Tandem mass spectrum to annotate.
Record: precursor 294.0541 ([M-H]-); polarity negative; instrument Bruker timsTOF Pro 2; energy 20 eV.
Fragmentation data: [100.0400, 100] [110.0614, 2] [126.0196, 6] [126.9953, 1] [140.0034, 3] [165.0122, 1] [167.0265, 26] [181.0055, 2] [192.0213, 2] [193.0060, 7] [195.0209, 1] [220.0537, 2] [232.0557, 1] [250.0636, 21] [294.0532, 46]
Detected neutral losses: CO2 (carbon dioxide) to 250.0636. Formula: C14H14ClNO4. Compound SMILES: C1CC1(NC(=O)C1COc2ccc(Cl)cc2C1)C(=O)O.
